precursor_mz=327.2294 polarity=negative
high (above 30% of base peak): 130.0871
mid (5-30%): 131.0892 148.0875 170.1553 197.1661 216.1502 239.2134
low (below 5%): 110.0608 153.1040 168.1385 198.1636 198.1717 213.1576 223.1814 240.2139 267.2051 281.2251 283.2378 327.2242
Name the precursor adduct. [M-H]-. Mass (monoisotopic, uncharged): 328.2362. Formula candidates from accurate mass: C17H32N2O4 (+1.4 ppm), C10H29FN8O3 (+6.1 ppm), C17H33ClN4 (-8.2 ppm), C12H30F2N6O2 (-9.6 ppm), C13H28N8O2 (+9.6 ppm); 11 CHNOPSFCl formulas within 10 ppm. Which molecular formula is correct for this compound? C17H32N2O4. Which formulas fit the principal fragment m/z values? 239.2134 C14H27N2O-; 197.1661 C11H21N2O-; 170.1553 C10H20NO-; 168.1385 C10H18NO-; 130.0871 C6H12NO2-. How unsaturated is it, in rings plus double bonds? 3. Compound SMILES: CC(C)CC(NC(=O)C(C(C)C)N1CC(C)OC(C)C1)C(=O)O. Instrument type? Bruker timsTOF Pro 2. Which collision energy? 40 eV. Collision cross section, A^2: 192.7.
